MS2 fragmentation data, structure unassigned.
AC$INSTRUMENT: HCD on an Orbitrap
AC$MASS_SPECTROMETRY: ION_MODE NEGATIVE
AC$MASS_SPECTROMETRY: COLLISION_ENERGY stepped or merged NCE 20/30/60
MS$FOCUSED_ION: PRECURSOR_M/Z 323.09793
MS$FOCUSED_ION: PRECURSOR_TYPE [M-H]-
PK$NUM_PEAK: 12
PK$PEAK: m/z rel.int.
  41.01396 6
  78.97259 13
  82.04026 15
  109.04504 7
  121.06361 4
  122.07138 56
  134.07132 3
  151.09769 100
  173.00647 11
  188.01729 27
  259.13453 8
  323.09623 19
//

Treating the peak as [M-H]- leaves a neutral of 323.09793 + 1.0073 = 324.1052 Da.
For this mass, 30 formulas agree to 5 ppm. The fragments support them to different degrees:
C14H17FN4O2S -1.3 ppm, 100%
C11H15F3N4O4 +2.1 ppm, 81%
C12H11F3N8 -2.1 ppm, 91%
C11H18F2N4O3S -4.8 ppm, 97%
Formula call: C14H17FN4O2S | -1.3 ppm | RDBE 8
What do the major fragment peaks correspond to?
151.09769 C7H11N4-, loss of C7H5FO2S
122.07138 C6H8N3-, loss of C8H8FNO2S
109.04504 C7H6F-, loss of C7H10N4O2S
82.04026 C3H4N3-, loss of C11H12FNO2S
78.97259 HNO2S-, loss of C14H15FN3
Suggested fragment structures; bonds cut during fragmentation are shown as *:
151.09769 *N1CCCC1c1n[nH]c(C)n1
122.07138 *CCC(*)c1n[nH]c(C)n1
109.04504 *Cc1cccc(F)c1
82.04026 *c1n[nH]c(C)n1
Conclusion: 3-{1-[(3-FLUOROPHENYL)METHANESULFONYL]PYRROLIDIN-2-YL}-5-METHYL-4H-1,2,4-TRIAZOLE, C14H17FN4O2S, Cc1nc(C2CCCN2S(=O)(=O)Cc2cccc(F)c2)n[nH]1.
Caveat: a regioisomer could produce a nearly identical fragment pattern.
